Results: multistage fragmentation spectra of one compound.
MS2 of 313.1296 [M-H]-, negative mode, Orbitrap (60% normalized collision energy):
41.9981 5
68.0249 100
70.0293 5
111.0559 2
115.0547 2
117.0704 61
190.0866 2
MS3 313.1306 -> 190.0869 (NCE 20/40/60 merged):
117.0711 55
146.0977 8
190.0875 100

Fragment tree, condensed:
C16H17N4O3- -(C5H5N3O)-> C11H12NO2-
FORMULA	C16H18N4O3
SMILES	O=C(O)C1CN(C(=O)CCn2ccnn2)CC1c1ccccc1
